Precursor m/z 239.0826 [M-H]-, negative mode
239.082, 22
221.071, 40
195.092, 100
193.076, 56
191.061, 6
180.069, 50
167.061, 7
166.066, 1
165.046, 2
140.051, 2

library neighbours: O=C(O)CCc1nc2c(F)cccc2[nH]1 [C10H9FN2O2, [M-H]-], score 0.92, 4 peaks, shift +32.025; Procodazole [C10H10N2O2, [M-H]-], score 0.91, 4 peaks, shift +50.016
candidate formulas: C14H12N2O2 (0.0 ppm), C6H16N4O4S (+2.7 ppm), C7H12N8S (-2.9 ppm), C9H15F3N2S (-3.9 ppm), C11H13FN2O3 (-4.8 ppm); 9 CHNOPSFCl formulas within 5 ppm
formula: C14H12N2O2
fragments: 195.092 C13H11N2-; 193.076 C13H9N2-; 180.069 C12H8N2-
groups: carboxylic acid; benzene ring; pyridine; indole
smiles: O=C(O)CCc1nccc2c1[nH]c1ccccc12
name: 3-(9H-pyrido(3,4-b)indol-1-yl)propanoic acid
main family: Simaroubaceae
instrument: Orbitrap ID-X, MSn scans merged into one pseudo-MS2
collision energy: NCE 20/30/40/60 merged
